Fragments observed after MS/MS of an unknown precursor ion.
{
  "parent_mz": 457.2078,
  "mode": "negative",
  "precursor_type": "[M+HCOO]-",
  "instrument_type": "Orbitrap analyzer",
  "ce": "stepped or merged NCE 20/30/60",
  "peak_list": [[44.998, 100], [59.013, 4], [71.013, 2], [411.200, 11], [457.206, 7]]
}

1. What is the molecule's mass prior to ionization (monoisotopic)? 412.2097
2. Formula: C21H32O8
3. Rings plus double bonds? 6
4. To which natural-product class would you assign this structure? Terpenoids > Sesquiterpenoids
5. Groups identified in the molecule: lactone, alcohol, glycoside
6. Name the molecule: sonchuside A
7. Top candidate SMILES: C1=C(C)C(OC2OC(CO)C(O)C(O)C2O)CC=C(C)CCC2C1OC(=O)C2C
